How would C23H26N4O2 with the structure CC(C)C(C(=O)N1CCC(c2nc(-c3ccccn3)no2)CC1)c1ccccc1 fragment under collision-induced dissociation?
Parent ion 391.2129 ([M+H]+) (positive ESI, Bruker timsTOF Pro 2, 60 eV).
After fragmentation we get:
231.124 : 2, 120.056 : 12, 112.076 : 4, 105.071 : 8, 94.066 : 2, 91.055 : 100, 84.081 : 6, 82.065 : 2, 78.034 : 2
